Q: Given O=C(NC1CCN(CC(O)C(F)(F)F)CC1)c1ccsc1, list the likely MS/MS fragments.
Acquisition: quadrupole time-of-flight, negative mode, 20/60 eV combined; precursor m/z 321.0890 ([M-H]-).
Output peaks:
strong (>30%): 251.0863 [C12H15N2O2S-]
medium (5-30%): 251.0923 82.9948 321.0909 [C13H16F3N2O2S-]
